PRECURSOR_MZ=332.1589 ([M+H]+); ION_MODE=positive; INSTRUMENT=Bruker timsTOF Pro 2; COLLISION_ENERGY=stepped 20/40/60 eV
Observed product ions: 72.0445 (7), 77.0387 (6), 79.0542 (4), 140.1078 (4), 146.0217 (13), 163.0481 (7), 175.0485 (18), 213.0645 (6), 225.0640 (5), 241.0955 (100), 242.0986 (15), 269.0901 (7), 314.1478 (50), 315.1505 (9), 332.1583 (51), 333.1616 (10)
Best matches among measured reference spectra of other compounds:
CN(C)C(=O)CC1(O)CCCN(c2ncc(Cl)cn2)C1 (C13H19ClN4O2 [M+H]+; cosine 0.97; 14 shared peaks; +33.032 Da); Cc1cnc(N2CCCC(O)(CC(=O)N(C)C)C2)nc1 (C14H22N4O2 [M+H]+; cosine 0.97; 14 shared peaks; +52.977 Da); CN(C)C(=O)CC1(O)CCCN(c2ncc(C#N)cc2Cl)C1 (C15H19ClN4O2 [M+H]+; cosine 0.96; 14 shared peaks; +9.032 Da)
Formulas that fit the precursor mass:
C15H20F3N3O2 (+2.6 ppm), C9H25N5O6S (-2.8 ppm), C18H19F2N3O (+6.1 ppm); 45 CHNOPSFCl formulas within 10 ppm
Give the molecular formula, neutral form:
C15H20F3N3O2
Which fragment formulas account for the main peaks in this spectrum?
314.1478 C15H19F3N3O+; 269.0901 C13H12F3N2O+; 241.0955 C12H12F3N2+; 213.0645 C10H8F3N2+; 175.0485 C7H6F3N2+; 163.0481 C6H6F3N2+; 146.0217 C6H3F3N+; 72.0445 C3H6NO+
Note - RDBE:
6
Which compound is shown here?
2-{3-hydroxy-1-[5-(trifluoromethyl)pyridin-2-yl]piperidin-3-yl}-N,N-dimethylacetamide
Any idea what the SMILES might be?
CN(C)C(=O)CC1(O)CCCN(c2ccc(C(F)(F)F)cn2)C1
